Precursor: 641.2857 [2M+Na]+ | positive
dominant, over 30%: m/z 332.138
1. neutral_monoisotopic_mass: 309.1477
2. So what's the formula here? C18H19N3O2
3. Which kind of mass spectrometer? Bruker timsTOF Pro 2
4. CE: 20 eV
5. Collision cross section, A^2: 257.1
